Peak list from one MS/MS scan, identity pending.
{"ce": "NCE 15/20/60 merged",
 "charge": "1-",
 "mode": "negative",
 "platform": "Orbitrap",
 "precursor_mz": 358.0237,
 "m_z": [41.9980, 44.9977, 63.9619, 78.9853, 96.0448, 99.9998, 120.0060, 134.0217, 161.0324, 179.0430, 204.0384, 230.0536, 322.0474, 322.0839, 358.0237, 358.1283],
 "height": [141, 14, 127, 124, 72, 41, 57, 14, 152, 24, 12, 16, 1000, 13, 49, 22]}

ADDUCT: [M+Cl]-
FORMULA: C11H12F3N3O3S
SMILES: Cc1nc(C(=O)NC2CCS(=O)(=O)C2)cc(C(F)(F)F)n1
